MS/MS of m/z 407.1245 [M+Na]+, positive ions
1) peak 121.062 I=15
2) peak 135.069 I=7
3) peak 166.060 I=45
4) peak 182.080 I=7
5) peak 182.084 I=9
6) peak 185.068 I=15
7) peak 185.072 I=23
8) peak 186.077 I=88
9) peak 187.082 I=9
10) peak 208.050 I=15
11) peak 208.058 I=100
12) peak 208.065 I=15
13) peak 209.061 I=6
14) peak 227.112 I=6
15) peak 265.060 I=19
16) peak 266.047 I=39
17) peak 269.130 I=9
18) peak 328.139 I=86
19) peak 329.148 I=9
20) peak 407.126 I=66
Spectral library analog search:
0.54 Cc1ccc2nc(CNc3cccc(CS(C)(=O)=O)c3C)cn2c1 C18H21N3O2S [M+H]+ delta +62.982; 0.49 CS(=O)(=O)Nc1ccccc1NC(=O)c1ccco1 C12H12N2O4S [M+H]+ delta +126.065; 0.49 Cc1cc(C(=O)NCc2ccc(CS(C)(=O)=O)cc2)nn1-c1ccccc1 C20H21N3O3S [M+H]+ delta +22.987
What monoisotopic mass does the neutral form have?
384.1355
State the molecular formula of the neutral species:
C17H24N2O6S
What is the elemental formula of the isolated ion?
C17H24N2NaO6S+
SMILES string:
Cc1ccccc1N(CC(=O)NC1(CC(=O)O)CCOCC1)S(C)(=O)=O
Name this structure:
2-(4-{2-[N-(2-methylphenyl)methanesulfonamido]acetamido}oxan-4-yl)acetic acid
Instrument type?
Bruker timsTOF Pro 2
Which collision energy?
40 eV
CCS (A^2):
188.3
